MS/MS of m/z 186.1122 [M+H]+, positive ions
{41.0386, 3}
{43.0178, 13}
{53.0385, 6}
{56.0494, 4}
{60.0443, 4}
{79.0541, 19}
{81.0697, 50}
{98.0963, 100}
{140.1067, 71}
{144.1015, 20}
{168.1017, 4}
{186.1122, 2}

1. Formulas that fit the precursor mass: C9H15NO3 (-1.5 ppm)
2. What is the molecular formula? C9H15NO3
3. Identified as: 2-acetamido-2-cyclopentylacetic acid
4. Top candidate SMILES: CC(=O)NC(C(=O)O)C1CCCC1
5. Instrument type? Orbitrap ID-X, MSn scans merged into one pseudo-MS2
6. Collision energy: stepped or merged NCE 15/20/40/60
